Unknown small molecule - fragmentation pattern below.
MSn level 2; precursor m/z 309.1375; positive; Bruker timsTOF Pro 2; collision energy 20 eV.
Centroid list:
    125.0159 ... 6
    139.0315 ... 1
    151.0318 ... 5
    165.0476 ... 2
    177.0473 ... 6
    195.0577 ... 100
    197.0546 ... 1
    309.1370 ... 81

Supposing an [M+H]+ ion, M works out to 309.1375 - 1.0073 = 308.1302 Da.
Candidates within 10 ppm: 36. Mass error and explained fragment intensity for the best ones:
C14H20N4O2S -1.5 ppm, 99%
C11H18F2N4O4 +2.0 ppm, 99%
C16H21ClN2O2 +3.5 ppm, 99%
C15H21N2O3P +4.0 ppm, 99%
C10H16N10S +7.2 ppm, 99%
Both C16H21ClN2O2 and C10H16N10S annotate the same product ions, yet the formula is C16H21ClN2O2 (+3.5 ppm, RDBE 7).
Top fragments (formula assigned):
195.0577 C11H12ClO+, loss of C5H10N2O
177.0473 C11H10Cl+, loss of C5H12N2O2
151.0318 C9H8Cl+, loss of C7H14N2O2
125.0159 C7H6Cl+, loss of C9H16N2O2; chlorobenzyl
Portions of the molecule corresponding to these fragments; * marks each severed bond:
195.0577 *C1(c2ccccc2Cl)CCOCC1
Formula C16H21ClN2O2 - structure Clc1ccccc1C1(C(=O)N2CCC(N)C2)CCOCC1.
The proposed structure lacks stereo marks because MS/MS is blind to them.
